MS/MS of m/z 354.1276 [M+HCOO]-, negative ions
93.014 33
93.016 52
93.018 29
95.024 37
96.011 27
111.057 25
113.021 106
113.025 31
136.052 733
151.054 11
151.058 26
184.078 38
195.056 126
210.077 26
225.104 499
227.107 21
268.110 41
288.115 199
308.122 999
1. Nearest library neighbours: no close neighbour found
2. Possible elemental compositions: C15H17F2N3O2 (+1.7 ppm), C10H18ClF2N7 (+4.4 ppm), C10H20FN5O3S (+7.5 ppm); 30 CHNOPSFCl formulas within 10 ppm
3. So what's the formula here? C15H17F2N3O2
4. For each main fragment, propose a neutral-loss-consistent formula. 308.122 C15H16F2N3O2-, 288.115 C15H15FN3O2-, 113.021 C6H3F2-, 95.024 C4H3N2O-, 93.014 C6H2F-
5. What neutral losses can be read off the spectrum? CH2O2 (formic acid from the adduct) to 308.122
6. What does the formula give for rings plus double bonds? 8
7. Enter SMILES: CCC(NC(=O)NCc1cc(C)no1)c1ccc(F)cc1F
8. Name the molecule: 1-[1-(2,4-difluorophenyl)propyl]-3-[(3-methyl-1,2-oxazol-5-yl)methyl]urea
9. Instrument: Bruker timsTOF Pro 2
10. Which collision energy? 20/40/60 eV combined
11. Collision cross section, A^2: 182.5
